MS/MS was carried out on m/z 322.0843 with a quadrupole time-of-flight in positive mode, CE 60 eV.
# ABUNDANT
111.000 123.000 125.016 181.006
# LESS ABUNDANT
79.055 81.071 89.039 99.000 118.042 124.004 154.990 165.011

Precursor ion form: [M+H]+. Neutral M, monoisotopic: 321.0768. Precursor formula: C16H17ClNO4+. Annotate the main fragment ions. 181.006 C9H6ClO2+; 165.011 C9H6ClO+; 125.016 C7H6Cl+; 81.071 C6H9+; 79.055 C6H7+. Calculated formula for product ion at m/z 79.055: C6H7+. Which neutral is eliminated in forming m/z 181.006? C7H11NO2. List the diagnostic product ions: 125.016 = chlorobenzyl. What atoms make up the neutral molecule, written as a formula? C16H16ClNO4. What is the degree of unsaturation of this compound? 9. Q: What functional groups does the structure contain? amide; alcohol; benzene ring; aryl chloride. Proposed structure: c1c(Cl)ccc2oc(C(=O)NCC3CCCC3O)cc(=O)c12.
